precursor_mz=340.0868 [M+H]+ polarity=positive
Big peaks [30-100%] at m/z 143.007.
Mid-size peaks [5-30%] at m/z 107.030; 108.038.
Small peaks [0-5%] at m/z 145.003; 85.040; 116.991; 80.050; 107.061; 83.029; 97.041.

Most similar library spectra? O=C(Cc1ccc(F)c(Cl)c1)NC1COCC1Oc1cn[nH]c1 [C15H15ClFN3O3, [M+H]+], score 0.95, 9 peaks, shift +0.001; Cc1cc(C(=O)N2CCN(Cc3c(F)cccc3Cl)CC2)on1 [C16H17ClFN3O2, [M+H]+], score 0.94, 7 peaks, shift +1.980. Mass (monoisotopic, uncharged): 339.0786. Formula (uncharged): C15H15ClFN3O3. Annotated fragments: 143.007 C7H5ClF+, 107.030 C7H4F+, 85.040 C3H5N2O+. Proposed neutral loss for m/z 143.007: C8H11N3O3. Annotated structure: N(C(=O)Cc1ccc(F)cc1Cl)C1COCC1Oc1cn[nH]c1. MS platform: Bruker timsTOF Pro 2. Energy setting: 60 eV. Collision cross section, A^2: 169.8.
